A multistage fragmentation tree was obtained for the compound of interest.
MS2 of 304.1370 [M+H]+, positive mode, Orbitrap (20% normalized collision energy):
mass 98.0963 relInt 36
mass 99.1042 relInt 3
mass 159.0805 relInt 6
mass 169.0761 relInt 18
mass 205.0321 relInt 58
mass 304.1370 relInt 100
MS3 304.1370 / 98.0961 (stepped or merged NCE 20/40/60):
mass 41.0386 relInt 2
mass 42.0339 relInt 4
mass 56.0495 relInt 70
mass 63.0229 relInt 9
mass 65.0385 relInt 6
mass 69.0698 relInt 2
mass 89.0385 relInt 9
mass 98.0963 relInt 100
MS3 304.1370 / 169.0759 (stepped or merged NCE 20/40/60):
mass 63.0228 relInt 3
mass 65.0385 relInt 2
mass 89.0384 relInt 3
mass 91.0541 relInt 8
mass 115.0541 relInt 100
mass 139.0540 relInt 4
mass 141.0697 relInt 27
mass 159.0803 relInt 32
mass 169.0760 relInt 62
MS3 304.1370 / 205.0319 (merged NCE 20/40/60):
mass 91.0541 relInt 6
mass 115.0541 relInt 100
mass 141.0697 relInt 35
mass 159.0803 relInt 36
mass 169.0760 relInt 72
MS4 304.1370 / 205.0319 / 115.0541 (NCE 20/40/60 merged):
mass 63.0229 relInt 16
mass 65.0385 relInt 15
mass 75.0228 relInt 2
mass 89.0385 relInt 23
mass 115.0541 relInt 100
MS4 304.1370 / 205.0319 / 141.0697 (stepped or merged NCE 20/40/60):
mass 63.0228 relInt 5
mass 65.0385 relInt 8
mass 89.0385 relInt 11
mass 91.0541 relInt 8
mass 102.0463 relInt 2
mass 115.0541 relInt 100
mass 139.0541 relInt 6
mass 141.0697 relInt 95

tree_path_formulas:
C17H22NO2S+, minus C11H10O2S gives C6H12N+
C17H22NO2S+, minus C6H13N gives C11H9O2S+, minus O2S gives C11H9+
So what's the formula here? C17H21NO2S
Structure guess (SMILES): Cc1ccc2cc(S(=O)(=O)N3CCC(C)CC3)ccc2c1
